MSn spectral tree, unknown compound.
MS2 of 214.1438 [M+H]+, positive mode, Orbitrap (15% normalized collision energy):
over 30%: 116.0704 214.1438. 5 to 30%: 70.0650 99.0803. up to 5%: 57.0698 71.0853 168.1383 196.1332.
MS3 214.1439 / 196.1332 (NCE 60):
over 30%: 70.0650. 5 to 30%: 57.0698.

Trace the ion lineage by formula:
C11H20NO3+, minus H2O gives C11H18NO2+
formula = C11H19NO3
name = 1-(3,3-dimethylbutanoyl)pyrrolidine-2-carboxylic acid
smiles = CC(C)(C)CC(=O)N1CCCC1C(=O)O
